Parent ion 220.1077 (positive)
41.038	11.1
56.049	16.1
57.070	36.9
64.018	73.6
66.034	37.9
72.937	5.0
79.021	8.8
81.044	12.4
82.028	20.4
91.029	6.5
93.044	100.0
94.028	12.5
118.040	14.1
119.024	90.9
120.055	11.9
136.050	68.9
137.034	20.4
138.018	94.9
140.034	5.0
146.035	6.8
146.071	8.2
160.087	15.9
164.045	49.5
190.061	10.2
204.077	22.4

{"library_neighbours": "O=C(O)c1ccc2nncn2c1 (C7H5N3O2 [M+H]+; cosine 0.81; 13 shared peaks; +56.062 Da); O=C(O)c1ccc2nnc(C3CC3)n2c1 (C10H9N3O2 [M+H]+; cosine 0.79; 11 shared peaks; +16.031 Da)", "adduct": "[M+H]+", "neutral_mass": "219.1008", "formula": "C11H13N3O2", "fragments": "204.077 C10H10N3O2+; 164.045 C7H6N3O2+; 160.087 C9H10N3+; 136.050 C6H6N3O+; 120.055 C6H6N3+; 118.040 C6H4N3+; 57.070 C4H9+; 41.038 C3H5+", "groups": "carboxylic acid; pyridine", "smiles": "CC(C)(C)c1nnc2ccc(C(=O)O)cn12", "instrument": "Orbitrap ID-X", "collision_energy": "60% (normalized)"}
